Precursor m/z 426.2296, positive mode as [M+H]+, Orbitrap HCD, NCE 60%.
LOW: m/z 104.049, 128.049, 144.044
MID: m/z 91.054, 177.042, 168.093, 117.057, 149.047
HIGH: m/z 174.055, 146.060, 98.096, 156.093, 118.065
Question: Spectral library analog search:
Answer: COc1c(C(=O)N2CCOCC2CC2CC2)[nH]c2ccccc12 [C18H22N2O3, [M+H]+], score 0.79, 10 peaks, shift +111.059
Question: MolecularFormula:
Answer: C23H28FN5O2
Question: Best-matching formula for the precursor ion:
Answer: C23H29FN5O2+
Question: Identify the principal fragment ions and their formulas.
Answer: 174.055 C10H8NO2+; 156.093 C7H11FN3+; 146.060 C9H8NO+; 118.065 C8H8N+; 98.096 C6H12N+
Question: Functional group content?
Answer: amide; methoxy; benzene ring; indole; piperidine; pyrimidine; aryl fluoride
Question: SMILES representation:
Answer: CCc1ncnc(N(C)CC2CCN(C(=O)c3[nH]c4ccccc4c3OC)CC2)c1F
